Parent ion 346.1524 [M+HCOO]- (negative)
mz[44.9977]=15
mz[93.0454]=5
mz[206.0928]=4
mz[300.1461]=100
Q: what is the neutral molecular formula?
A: C15H19N5O2
Q: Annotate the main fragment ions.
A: 300.1461 C15H18N5O2-; 206.0928 C10H12N3O2-; 93.0454 C5H5N2-
Q: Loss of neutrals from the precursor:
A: CH2O2 (formic acid from the adduct) to 300.1461
Q: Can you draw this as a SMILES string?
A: Cc1nnccc1C(=O)NCC1(c2cnn(C)c2)CCCO1
Q: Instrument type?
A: Orbitrap ID-X
Q: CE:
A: 20% (normalized)
